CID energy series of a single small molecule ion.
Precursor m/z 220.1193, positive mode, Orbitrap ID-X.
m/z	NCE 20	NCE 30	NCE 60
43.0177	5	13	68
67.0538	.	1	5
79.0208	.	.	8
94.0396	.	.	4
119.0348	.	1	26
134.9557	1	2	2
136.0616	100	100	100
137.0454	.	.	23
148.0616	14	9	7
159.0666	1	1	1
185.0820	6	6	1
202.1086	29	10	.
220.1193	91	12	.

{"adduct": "[M+H]+", "fragments": "202.1086 C10H12N5+, 148.0616 C6H6N5+, 136.0616 C5H6N5+, 119.0348 C5H3N4+", "formula": "C10H13N5O", "class": "Organoheterocyclic compounds > Imidazopyrimidines", "smiles": "CC(=CCNc1ncnc2nc[nH]c12)CO", "name": "trans-Zeatin"}
